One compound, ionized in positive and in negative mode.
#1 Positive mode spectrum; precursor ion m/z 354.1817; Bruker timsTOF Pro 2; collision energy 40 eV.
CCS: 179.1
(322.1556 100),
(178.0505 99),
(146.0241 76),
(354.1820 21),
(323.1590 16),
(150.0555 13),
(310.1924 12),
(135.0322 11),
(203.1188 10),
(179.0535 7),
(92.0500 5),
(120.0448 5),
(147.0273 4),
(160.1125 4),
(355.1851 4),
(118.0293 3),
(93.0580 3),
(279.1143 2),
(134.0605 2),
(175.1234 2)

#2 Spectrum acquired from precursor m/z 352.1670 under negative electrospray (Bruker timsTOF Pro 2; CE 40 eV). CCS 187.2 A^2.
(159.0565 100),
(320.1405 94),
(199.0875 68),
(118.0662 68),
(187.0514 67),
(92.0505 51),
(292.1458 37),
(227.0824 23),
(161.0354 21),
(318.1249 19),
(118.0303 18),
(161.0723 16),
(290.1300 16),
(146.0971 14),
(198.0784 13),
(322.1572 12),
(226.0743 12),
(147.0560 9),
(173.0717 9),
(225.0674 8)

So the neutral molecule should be 353.1744 from 354.1817 as [M+H]+; 353.1743 from 352.1670 as [M-H]-.
What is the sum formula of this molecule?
C20H23N3O3
Fragment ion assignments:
from the [M+H]+ precursor, 322.1556 C19H20N3O2+; 310.1924 C19H24N3O+; 178.0505 C9H8NO3+; 150.0555 C8H8NO2+; 146.0241 C8H4NO2+
Best-matching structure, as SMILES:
COC(=O)Nc1cccc(C(=O)N2CCC(Cc3cccnc3)CC2)c1
Known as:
methyl N-(3-{4-[(pyridin-3-yl)methyl]piperidine-1-carbonyl}phenyl)carbamate
